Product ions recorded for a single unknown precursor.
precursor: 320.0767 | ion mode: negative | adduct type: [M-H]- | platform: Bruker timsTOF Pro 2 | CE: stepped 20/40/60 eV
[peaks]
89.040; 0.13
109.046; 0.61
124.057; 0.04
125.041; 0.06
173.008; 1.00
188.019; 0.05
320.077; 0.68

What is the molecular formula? C16H16FNO3S. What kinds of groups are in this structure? alcohol; sulfonamide; benzene ring; aryl fluoride. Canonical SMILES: Cc1cc(F)cc(S(=O)(=O)NC2c3ccccc3CC2O)c1. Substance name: 3-fluoro-N-(2-hydroxy-2,3-dihydro-1H-inden-1-yl)-5-methylbenzene-1-sulfonamide.
